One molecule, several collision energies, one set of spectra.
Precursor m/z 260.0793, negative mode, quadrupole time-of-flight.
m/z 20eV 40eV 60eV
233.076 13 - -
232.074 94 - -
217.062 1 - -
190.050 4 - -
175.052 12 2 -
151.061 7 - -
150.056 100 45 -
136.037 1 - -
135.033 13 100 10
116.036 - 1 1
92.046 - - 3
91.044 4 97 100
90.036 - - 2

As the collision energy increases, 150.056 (C8H8NO2-) gives way to 91.044 (C6H5N-) as the dominant ion.
Adduct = [M-H]-
Fragments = 150.056 C8H8NO2-, 91.044 C6H5N-
Formula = C11H11N5O3
Smiles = COC(=O)c1ccc(NC(=O)Cn2cnnn2)cc1
